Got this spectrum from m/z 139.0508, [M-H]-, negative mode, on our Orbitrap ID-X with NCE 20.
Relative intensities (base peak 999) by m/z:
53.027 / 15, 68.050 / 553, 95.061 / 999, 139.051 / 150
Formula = C6H8N2O2
Smiles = O=C(O)c1c(C)cnn1C
Name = 1,4-dimethyl-1H-pyrazole-5-carboxylic acid
